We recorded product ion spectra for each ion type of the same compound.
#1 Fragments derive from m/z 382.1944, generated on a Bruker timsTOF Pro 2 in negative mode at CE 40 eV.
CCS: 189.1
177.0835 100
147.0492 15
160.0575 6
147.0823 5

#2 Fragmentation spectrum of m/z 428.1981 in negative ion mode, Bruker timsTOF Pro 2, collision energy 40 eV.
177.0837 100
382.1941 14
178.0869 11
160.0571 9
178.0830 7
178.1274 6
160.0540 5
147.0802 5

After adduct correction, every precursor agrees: 383.2017 from 382.1944 as [M-H]-; 383.1999 from 428.1981 as [M+HCOO]-.
Which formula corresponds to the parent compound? C22H26FN3O2. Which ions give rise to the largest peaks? from the [M-H]- precursor, 177.0835 C10H10FN2-, 160.0575 C10H7FN-, 147.0492 C9H6FN-. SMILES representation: O=C(NCCc1c[nH]c2ccc(F)cc12)NCC(C)(CO)Cc1ccccc1.
